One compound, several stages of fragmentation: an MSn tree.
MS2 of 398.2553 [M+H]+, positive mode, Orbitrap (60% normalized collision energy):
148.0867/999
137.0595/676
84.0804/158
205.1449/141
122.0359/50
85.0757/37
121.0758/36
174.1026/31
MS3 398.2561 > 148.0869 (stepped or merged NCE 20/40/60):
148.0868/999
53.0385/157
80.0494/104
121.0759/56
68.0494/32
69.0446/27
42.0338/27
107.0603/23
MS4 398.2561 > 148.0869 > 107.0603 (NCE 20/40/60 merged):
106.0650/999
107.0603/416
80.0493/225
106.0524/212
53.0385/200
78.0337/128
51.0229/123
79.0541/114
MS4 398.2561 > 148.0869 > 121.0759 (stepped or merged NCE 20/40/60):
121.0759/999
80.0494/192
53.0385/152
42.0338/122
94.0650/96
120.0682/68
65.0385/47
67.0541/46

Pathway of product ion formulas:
C22H32N5O2+ -(C14H22N2O2)-> C8H10N3+ -(C2H3N)-> C6H7N2+
C22H32N5O2+ -(C14H22N2O2)-> C8H10N3+ -(CHN)-> C7H9N2+
Formula: C22H31N5O2
Class: Piperazines
Smiles: CCOc1ccc(CN2CCc3nc(N4CCN(C)CC4)ncc3C2)cc1OC
Name: 1-{6-[(4-ETHOXY-3-METHOXYPHENYL)METHYL]-5H,6H,7H,8H-PYRIDO[4,3-D]PYRIMIDIN-2-YL}-4-METHYLPIPERAZINE
